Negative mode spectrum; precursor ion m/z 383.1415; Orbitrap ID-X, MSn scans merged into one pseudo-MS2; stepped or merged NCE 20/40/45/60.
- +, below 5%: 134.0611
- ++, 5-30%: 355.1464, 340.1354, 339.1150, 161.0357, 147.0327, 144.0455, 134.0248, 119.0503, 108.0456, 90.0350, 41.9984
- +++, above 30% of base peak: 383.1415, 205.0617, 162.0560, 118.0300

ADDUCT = [M-H]-
FRAGMENTS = 205.0617 C10H9N2O3-, 162.0560 C9H8NO2-, 118.0300 C7H4NO-
DIAGNOSTIC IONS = 41.9984 = cyanate
FORMULA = C21H21FN2O4
RDBE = 12
SMILES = CC1Oc2c(cccc2C(=O)NC2(c3ccc(F)cc3)CCOCC2)NC1=O
